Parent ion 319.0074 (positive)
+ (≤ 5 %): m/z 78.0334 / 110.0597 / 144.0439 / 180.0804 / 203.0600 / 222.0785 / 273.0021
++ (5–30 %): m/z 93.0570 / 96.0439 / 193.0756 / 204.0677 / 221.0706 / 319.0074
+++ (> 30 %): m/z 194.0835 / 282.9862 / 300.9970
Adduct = [M+H]+
Formula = C14H11BrN2O2
Smiles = O=C1Nc2ccc(Br)cc2C1(O)Cc1ccccn1
Instrument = Orbitrap ID-X
Collision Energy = NCE 20/30/60 merged
